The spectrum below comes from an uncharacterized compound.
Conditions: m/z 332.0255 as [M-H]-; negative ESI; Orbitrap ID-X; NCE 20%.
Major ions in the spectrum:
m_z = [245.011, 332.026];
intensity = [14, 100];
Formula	C15H12ClN3O2S
Name	5-(2-chlorophenyl)-N-(5-ethyl-1,3,4-thiadiazol-2-yl)furan-2-carboxamide
Smiles	CCc1nnc(NC(=O)c2ccc(-c3ccccc3Cl)o2)s1
